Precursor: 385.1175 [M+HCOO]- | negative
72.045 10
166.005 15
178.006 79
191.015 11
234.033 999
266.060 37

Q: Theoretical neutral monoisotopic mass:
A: 340.1190
Q: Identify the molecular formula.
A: C16H21ClN2O4
Q: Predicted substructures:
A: amide; alcohol; methoxy; benzene ring; piperidine; aryl chloride
Q: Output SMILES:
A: C1CCC(O)(CC(=O)NC)CN1C(=O)c1cc(Cl)ccc1OC
Q: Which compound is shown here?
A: 2-[1-(5-chloro-2-methoxybenzoyl)-3-hydroxypiperidin-3-yl]-N-methylacetamide
Q: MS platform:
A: Bruker timsTOF Pro 2
Q: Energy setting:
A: 40 eV
Q: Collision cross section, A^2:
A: 184.4
